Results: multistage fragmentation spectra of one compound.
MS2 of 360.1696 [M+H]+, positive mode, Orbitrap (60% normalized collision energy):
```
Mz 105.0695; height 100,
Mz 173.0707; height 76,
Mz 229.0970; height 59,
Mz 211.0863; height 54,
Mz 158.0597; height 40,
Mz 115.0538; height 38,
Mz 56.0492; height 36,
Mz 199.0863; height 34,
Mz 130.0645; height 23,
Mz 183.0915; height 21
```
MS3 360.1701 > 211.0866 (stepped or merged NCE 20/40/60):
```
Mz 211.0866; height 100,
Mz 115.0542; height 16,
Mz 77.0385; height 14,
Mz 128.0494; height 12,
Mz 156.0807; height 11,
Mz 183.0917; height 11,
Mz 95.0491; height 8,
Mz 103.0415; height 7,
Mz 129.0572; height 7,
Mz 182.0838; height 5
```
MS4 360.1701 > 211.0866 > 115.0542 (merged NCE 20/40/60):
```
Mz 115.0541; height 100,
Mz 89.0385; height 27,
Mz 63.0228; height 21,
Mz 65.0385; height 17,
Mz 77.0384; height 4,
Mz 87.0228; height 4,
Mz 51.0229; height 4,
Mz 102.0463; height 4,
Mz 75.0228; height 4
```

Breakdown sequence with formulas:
C22H22N3O2+ -(C9H11NO)-> C13H11N2O+ -(C4H4N2O)-> C9H7+
1. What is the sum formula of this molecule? C22H21N3O2
2. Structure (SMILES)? Cc1ccccc1CC(=O)N1CC(n2nc(-c3ccccc3)ccc2=O)C1
